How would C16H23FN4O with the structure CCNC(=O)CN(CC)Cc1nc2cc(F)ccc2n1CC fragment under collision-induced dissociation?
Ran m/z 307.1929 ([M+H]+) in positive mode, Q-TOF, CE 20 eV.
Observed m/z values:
major (>30%):
143.118,177.083,234.141,262.135,307.193
